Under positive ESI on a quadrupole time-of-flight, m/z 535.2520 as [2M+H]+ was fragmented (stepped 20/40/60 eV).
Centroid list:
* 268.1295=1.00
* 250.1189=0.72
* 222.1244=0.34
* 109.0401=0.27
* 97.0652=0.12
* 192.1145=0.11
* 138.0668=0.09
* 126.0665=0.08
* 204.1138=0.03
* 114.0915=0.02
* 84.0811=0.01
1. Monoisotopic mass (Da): 267.1219
2. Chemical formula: C12H17N3O4
3. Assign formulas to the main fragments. 268.1295 C12H18N3O4+, 250.1189 C12H16N3O3+, 222.1244 C11H16N3O2+, 109.0401 C5H5N2O+, 97.0652 C6H9O+
4. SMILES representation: Cc1cc(C(=O)NCC2(C(=O)O)CCOCC2)n[nH]1
